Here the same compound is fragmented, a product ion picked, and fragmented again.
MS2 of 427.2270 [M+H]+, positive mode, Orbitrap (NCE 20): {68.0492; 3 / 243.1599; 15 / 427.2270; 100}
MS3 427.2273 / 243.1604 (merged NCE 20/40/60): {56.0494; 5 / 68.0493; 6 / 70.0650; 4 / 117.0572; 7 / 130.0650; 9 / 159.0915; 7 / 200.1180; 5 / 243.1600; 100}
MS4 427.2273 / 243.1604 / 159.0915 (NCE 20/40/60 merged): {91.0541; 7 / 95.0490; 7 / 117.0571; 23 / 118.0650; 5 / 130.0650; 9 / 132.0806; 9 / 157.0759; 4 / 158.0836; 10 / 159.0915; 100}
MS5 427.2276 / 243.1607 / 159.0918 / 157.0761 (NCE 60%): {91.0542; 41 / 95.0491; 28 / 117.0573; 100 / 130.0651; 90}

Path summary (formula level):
C22H31N6OS+, minus C8H12N2OS gives C14H19N4+, minus C4H8N2 gives C10H11N2+, minus H2 gives C10H9N2+
Empirical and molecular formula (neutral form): C22H30N6OS
Candidate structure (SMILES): Cc1cc(N2CCN(C3CNC(C(=O)N4CCSC4)C3)CC2)n(-c2ccccc2)n1
Compound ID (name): Teneligliptin
